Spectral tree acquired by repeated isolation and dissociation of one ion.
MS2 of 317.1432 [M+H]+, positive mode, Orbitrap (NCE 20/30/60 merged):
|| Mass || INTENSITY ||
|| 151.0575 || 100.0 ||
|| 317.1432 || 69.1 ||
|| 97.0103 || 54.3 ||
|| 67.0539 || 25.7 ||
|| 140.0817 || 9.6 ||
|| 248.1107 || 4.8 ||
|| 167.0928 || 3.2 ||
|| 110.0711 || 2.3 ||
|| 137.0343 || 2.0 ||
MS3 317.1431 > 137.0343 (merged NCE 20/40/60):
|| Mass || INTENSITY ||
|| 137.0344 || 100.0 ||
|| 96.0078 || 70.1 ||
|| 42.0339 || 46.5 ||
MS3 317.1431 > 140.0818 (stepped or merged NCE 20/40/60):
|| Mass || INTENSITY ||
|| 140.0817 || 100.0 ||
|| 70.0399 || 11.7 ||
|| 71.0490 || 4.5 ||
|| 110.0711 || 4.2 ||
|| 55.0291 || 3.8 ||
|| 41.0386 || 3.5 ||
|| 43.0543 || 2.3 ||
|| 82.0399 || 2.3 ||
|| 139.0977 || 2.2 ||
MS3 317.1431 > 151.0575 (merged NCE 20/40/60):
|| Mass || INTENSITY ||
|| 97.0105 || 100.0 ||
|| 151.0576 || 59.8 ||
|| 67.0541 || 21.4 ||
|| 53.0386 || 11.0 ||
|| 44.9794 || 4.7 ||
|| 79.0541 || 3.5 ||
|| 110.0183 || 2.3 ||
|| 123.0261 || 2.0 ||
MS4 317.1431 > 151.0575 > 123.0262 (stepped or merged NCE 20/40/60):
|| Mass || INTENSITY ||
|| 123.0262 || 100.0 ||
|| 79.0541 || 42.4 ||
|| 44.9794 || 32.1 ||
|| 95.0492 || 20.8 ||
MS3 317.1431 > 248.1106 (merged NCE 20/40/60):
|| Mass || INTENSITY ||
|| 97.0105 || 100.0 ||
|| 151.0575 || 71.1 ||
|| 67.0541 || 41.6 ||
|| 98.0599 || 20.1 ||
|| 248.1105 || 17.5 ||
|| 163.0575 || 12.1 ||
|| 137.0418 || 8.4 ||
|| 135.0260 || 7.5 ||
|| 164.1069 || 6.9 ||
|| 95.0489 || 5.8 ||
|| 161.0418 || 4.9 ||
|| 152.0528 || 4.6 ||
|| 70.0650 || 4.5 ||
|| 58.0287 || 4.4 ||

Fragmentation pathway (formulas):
C16H21N4OS+ -(C7H10N4O)-> C9H11S+ -(C2H4)-> C7H7S+
C16H21N4OS+ -(C2H3N3)-> C14H18NOS+
Question: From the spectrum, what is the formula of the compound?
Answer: C16H20N4OS
Question: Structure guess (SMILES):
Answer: n1cnn(CC2CN(C(=O)C3(c4cccs4)CCCC3)C2)c1
Question: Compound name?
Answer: (3-((1H-1,2,4-triazol-1-yl)methyl)azetidin-1-yl)(1-(thiophen-2-yl)cyclopentyl)methanone
